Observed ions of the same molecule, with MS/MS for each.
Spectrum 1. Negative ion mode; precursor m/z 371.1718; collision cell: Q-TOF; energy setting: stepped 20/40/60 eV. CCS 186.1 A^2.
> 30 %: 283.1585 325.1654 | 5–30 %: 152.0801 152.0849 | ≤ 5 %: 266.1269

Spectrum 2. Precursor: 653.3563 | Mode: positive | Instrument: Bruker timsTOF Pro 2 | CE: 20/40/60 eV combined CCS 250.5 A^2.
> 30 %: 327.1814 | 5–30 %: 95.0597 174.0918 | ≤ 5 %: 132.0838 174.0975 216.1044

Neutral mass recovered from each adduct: 326.1736 from 371.1718 as [M+HCOO]-, 326.1745 from 653.3563 as [2M+H]+.
Which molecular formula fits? C18H22N4O2
What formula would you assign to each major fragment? from the [2M+H]+ precursor, 327.1814 C18H23N4O2+; 174.0918 C11H12NO+; 95.0597 C5H7N2+
Molecular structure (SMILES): CC(=O)N1CCc2ccccc2C1CC(=O)NCc1cncn1C
What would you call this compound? 2-(2-acetyl-1,2,3,4-tetrahydroisoquinolin-1-yl)-N-[(1-methyl-1H-imidazol-5-yl)methyl]acetamide
